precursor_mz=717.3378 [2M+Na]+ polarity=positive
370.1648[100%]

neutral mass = 347.1746
formula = C20H21N5O
fragments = 370.1648 C20H21N5NaO+
instrument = Bruker timsTOF Pro 2
collision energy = 40 eV
ccs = 268.6
